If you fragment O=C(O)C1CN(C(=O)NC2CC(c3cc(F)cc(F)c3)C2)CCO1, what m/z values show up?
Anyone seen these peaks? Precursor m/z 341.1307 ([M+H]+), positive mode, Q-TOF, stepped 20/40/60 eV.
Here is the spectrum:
faint, 0-5%: [130.0507 [C5H8NO3+]]
moderate, 5-30%: [127.0358 [C7H5F2+] 167.0674 [C10H9F2+] 295.1256 [C15H17F2N2O2+] 341.1314 [C16H19F2N2O4+]]
intense, 30-100%: [86.0609 [C4H8NO+] 132.0660 [C5H10NO3+]]
